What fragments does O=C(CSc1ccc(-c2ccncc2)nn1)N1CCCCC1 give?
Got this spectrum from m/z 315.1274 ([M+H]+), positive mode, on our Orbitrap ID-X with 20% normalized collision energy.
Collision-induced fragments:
86.0962 28 C5H12N+
202.0432 121 C10H8N3S+
229.9814 34
230.0382 243 C11H8N3OS+
315.1274 999 C16H19N4OS+
